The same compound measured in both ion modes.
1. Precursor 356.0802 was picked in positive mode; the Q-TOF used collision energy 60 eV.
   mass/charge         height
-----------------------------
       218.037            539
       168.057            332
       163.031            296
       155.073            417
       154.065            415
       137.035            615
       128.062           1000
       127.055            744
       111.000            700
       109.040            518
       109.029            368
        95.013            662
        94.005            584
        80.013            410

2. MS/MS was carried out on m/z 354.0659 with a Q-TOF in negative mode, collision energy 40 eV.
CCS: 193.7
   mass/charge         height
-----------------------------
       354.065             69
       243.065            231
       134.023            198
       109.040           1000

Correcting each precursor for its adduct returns 355.0729 from 356.0802 as [M+H]+, 355.0732 from 354.0659 as [M-H]-.
Q: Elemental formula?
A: C18H14ClN3O3
Q: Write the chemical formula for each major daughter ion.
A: from the [M-H]- precursor, 243.065 C12H9N3O3-, 109.040 C5H5N2O-
Q: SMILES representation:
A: Cn1nc(C(=O)Nc2ccc(Oc3ccccc3Cl)cc2)ccc1=O
Q: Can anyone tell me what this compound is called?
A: N-[4-(2-chlorophenoxy)phenyl]-1-methyl-6-oxo-1,6-dihydropyridazine-3-carboxamide
